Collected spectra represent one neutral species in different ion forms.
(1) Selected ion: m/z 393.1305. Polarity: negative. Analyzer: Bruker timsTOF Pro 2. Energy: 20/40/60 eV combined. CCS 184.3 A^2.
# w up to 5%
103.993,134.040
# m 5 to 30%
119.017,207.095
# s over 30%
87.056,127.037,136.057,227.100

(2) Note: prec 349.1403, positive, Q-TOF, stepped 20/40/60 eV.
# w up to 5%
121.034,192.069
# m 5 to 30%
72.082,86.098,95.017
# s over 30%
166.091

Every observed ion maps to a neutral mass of 348.1323 from 393.1305 as [M+HCOO]-, 348.1330 from 349.1403 as [M+H]+.
1. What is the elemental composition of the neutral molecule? C15H22F2N2O3S
2. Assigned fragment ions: from the [M+H]+ precursor, 166.091 C6H16NO2S+, 95.017 C2H7O2S+, 86.098 C5H12N+, 72.082 C4H10N+
3. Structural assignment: N(CCc1cccc(F)c1F)C(=O)N(CC)C(C)CS(C)(=O)=O
4. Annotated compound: 1-[2-(2,3-difluorophenyl)ethyl]-3-ethyl-3-(1-methanesulfonylpropan-2-yl)urea
